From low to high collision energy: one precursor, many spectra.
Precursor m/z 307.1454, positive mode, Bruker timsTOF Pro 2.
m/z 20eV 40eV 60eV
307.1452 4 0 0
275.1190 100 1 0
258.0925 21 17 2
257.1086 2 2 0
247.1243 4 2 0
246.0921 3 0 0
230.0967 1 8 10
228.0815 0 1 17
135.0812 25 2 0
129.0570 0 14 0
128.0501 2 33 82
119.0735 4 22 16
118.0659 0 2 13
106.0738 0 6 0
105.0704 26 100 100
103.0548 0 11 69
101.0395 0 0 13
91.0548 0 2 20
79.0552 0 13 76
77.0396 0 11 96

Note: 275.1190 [C18H15N2O+] is the top peak at low CE, replaced by 105.0704 [C8H9+] once the energy is high.
Adduct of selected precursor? [M+H]+
Which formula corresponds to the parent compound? C19H18N2O2
Best-matching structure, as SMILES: COCc1cccc(CNC(=O)c2nccc3ccccc23)c1
